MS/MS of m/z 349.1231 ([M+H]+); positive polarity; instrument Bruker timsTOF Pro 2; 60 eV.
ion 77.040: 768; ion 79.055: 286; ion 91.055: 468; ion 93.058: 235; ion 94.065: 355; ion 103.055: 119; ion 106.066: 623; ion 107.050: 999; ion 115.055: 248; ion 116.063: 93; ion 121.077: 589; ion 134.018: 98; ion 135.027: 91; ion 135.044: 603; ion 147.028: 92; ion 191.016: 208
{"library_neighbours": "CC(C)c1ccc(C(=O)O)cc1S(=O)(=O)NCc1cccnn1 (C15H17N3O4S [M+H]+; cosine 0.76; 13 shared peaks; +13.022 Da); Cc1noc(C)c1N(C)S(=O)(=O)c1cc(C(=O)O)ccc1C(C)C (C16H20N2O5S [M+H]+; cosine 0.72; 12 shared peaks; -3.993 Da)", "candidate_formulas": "C20H19F3S (-0.4 ppm), C17H20N2O4S (+4.2 ppm), C10H14F6N6O (+7.2 ppm), C12H25ClO9 (-8.3 ppm); 93 CHNOPSFCl formulas within 10 ppm", "formula": "C17H20N2O4S", "fragments": "121.077 C7H9N2+; 106.066 C7H8N+; 94.065 C6H8N+; 91.055 C7H7+; 77.040 C6H5+", "diagnostic_ions": "91.055 = benzyl/tropylium, 77.040 = phenyl", "smiles": "Cc1ccnc(CNS(=O)(=O)c2cc(C(=O)O)ccc2C(C)C)c1"}
